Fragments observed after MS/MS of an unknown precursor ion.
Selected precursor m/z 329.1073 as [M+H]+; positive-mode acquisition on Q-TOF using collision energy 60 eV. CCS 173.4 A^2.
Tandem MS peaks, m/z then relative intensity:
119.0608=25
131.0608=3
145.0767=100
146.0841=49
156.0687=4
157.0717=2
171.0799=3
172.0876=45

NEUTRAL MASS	328.0994
FORMULA	C16H16N4O2S
SMILES	Cc1ccc(S(=O)(=O)Nc2cccc(-c3nccn3C)c2)cn1
NAME	6-methyl-N-[3-(1-methyl-1H-imidazol-2-yl)phenyl]pyridine-3-sulfonamide
